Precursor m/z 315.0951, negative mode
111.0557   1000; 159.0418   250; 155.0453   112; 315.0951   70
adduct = [M-H]-
neutral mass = 316.1035
candidate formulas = C11H22ClFN2O3S (0.0 ppm), C22H17Cl (+1.6 ppm), C14H15F3N2O3 (-3.5 ppm); 32 CHNOPSFCl formulas within 5 ppm
formula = C14H15F3N2O3
smiles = O=C(O)CC1C(=O)NCCN1Cc1ccccc1C(F)(F)F
instrument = Orbitrap ID-X
collision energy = 20% (normalized)
